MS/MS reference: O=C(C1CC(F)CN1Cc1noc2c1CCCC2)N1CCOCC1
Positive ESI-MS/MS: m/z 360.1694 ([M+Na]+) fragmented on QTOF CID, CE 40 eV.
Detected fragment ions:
strong (>30%): 100.0767 [C5H10NO+]
medium (5-30%): 80.0513 102.0718 [C5H9FN+] 195.1126 [C10H15N2O2+] 215.1158 [C11H16N2NaO+]
weak (<5%): 215.1204
